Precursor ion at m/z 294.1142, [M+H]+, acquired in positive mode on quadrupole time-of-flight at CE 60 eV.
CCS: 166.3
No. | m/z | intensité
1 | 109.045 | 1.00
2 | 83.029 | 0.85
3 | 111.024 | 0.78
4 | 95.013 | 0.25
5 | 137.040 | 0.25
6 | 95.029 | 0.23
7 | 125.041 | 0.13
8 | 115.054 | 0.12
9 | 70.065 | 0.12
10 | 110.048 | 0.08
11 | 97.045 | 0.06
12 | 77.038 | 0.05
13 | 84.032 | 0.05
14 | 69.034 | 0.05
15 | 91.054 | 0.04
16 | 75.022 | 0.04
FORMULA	C15H16FNO4
GROUPS	carboxylic acid; amide; benzene ring; pyrrolidine; aryl fluoride
SMILES	O=C(O)C1(C(=O)N2CCC(Oc3ccc(F)cc3)C2)CC1
